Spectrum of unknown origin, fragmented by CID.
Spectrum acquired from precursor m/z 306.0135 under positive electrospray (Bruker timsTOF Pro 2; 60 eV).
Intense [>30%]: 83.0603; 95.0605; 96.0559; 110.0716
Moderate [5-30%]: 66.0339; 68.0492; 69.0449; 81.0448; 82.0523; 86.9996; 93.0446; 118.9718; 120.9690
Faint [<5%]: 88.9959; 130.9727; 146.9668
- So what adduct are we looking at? [M+H]+
- Theoretical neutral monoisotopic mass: 305.0059
- PRECURSOR_FORMULA: C10H13ClN3O2S2+
- Assigned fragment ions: 118.9718 C4H4ClS+, 110.0716 C5H8N3+, 96.0559 C4H6N3+, 95.0605 C5H7N2+, 83.0603 C4H7N2+, 82.0523 C4H6N2+, 81.0448 C4H5N2+, 69.0449 C3H5N2+
- How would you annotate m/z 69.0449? C3H5N2+
- Neutral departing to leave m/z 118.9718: C6H9N3O2S
- Write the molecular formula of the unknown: C10H12ClN3O2S2
- What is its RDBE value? 6
- Which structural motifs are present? sulfonamide; thiophene; pyrazole; aryl chloride
- Structure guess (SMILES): c1(S(=O)(=O)NCc2ccnn2C)cc(C)c(Cl)s1
